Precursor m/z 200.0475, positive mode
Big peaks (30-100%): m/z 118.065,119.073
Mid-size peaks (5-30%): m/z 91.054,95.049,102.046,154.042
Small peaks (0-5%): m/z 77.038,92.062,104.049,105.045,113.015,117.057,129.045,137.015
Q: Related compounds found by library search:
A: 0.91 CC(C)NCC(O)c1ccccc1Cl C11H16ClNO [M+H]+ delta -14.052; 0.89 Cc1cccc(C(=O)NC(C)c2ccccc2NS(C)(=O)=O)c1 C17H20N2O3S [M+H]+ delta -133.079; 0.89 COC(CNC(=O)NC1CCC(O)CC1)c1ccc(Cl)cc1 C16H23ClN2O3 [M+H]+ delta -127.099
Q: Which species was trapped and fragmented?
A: [M+H]+
Q: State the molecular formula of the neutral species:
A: C9H10ClNO2
Q: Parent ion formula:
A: C9H11ClNO2+
Q: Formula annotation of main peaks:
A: 154.042 C8H9ClN+, 137.015 C8H6Cl+, 119.073 C8H9N+, 118.065 C8H8N+, 117.057 C8H7N+, 113.015 C6H6Cl+, 102.046 C8H6+, 91.054 C7H7+
Q: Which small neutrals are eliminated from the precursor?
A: CH2O2 (formic acid (or H2O + CO)) to 154.042
Q: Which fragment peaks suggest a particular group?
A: 91.054 = benzyl/tropylium; 77.038 = phenyl
Q: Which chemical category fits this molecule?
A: Carboxylic acids and derivatives / Amino acids, peptides, and analogues
Q: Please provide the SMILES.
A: NC(Cc1ccc(Cl)cc1)C(=O)O
Q: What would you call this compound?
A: Fenclonine
Q: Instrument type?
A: Orbitrap ID-X
Q: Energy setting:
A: NCE 60%
